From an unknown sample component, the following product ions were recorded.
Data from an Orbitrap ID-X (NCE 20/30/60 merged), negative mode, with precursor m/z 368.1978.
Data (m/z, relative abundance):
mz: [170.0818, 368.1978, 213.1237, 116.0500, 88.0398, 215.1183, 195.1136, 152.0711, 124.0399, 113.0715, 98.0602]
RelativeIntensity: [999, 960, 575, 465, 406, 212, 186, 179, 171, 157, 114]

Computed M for [M-H]-: 368.1978 + 1.0073 = 369.2051
Tolerance 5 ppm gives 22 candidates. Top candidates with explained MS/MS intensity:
C21H27N3O3 -0.4 ppm, 97%
C11H25F2N9O3 +0.6 ppm, 83%
C18H28FN3O4 -3.5 ppm, 97%
Equal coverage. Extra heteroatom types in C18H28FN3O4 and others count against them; C21H27N3O3 stands (-0.4 ppm, RDBE 10).
The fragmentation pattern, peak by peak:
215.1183 C13H15N2O-, loss of C8H11NO2
213.1237 C10H17N2O3-, loss of C11H9N
195.1136 C10H15N2O2-, loss of C11H11NO
170.0818 C8H12NO3-, loss of C13H14N2
152.0711 C8H10NO2-, loss of C13H16N2O
116.0500 C8H6N-, loss of C13H20N2O3
88.0398 C3H6NO2-, loss of C18H20N2O
Observed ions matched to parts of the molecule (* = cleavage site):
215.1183 *N1CCOCC1Cc1c[nH]c2ccccc12
213.1237 *OCCN(*)C(=O)C(C)NC(=O)C1CCC1
195.1136 *CCN(*)C(=O)C(C)NC(=O)C1CCC1
152.0711 *C(=O)C(C)NC(=O)C1CCC1
Taken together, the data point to CC(NC(=O)C1CCC1)C(=O)N1CCOCC1Cc1c[nH]c2ccccc12 (C21H27N3O3).
